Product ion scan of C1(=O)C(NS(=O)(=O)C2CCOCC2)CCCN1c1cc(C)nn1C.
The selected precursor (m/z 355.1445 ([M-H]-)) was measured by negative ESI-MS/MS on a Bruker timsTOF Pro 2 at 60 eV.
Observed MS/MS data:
strong (>30%): 63.9634 [O2S-] 79.9820 [H2NO2S-] 110.0729 [C5H8N3-] 95.0492
medium (5-30%): 149.0267 [C5H9O3S-] 78.9739 [HNO2S-] 164.0376 [C5H10NO3S-] 179.1314 [C9H15N4-]
Ion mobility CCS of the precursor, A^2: 185.1
